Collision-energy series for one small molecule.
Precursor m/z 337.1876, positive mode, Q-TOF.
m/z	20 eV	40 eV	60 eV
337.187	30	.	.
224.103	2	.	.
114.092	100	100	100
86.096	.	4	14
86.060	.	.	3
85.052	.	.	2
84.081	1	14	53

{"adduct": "[M+H]+", "fragments": "114.092 C6H12NO+; 86.096 C5H12N+; 84.081 C5H10N+", "formula": "C16H24N4O4", "smiles": "CCN1CCOCC1C(=O)N1CC(OCc2nc(C3CC3)no2)C1"}
